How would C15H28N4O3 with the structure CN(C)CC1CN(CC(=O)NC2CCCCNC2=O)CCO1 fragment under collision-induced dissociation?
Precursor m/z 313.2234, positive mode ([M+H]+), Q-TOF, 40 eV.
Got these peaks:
DOMINANT (>30%): 84.081	112.076	113.108	141.103	167.119	268.165	313.223. INTERMEDIATE (5-30%): 74.061	86.060	100.076	127.087	130.087	140.071	157.098	169.098	202.155.
Collision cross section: 172.7
